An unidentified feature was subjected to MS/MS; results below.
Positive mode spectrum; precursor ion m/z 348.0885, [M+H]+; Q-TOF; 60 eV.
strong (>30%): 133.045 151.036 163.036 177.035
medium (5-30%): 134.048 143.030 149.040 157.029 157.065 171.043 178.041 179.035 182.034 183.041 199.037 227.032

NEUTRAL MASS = 347.0803
PRECURSOR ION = C15H17F3NO3S+
FRAGMENTS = 227.032 C11H6F3O2+; 199.037 C10H6F3O+; 183.041 C10H6F3+; 182.034 C10H5F3+; 171.043 C9H6F3+; 163.036 C7H6F3O+; 157.065 C11H9O+
FORMULA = C15H16F3NO3S
RDBE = 7
GROUPS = amide; benzene ring; trifluoromethyl
NAME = N-(1-methanesulfinylpropan-2-yl)-2-(trifluoromethyl)-2H-chromene-3-carboxamide
SMILES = O=C(NC(C)CS(C)=O)C1=Cc2ccccc2OC1C(F)(F)F
